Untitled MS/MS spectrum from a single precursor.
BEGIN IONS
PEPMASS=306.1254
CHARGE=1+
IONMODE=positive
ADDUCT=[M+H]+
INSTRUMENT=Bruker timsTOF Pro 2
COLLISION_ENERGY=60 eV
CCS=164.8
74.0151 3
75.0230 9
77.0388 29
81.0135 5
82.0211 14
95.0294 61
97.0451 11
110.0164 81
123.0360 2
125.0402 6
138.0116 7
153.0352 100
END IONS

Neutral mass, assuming [M+H]+: 306.1254 - 1.0073 = 305.1181 Da.
41 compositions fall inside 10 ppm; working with C15H16FN3O3 (+1.8 ppm; RDBE 9).
Subformula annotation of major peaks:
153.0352 C8H6FO2+, loss of C7H11N3O
125.0402 C7H6FO+, loss of C8H11N3O2
97.0451 C6H6F+, loss of C9H11N3O3
95.0294 C6H4F+, loss of C9H13N3O3
82.0211 C5H3F+, loss of C10H14N3O3
77.0388 C6H5+, loss of C9H12FN3O3; phenyl
75.0230 C6H3+, loss of C9H14FN3O3
Structure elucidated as COc1ccc(C(=O)N2CCCC2c2noc(C)n2)c(F)c1; its formula is C15H16FN3O3.
Stereochemistry: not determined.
